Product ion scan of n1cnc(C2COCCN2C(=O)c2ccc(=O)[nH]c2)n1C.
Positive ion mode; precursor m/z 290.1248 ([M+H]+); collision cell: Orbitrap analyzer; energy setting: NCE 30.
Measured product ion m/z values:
>30%: 84.0554 [C3H6N3+] 86.0599 [C4H8NO+] 122.0236 [C6H4NO2+] 169.1087 [C7H13N4O+].
